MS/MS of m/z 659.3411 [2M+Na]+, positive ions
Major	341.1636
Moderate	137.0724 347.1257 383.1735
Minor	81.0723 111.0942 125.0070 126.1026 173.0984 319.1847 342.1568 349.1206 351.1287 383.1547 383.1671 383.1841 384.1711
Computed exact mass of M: 318.1744. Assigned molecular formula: C18H23FN2O2. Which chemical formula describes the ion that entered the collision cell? C36H46F2N4NaO4+. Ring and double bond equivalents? 8. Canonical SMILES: C1(C)(C)C(NC(=O)NC2CCc3cc(F)ccc32)C2CCOC21. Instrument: Bruker timsTOF Pro 2. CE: 20/40/60 eV combined. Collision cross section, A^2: 252.4.
